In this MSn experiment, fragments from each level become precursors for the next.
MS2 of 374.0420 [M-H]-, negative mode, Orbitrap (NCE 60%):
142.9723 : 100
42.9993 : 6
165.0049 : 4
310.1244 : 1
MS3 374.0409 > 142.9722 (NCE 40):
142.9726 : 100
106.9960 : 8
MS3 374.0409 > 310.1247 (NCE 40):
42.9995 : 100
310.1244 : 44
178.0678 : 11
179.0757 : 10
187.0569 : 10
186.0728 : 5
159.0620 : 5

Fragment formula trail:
C19H14ClFNO2S- -(C13H10FNO2)-> C6H4ClS-
FORMULA	C19H15ClFNO2S
SMILES	c1cc(Sc2c3n(c4cc(F)ccc24)CCC3CC(=O)O)ccc1Cl
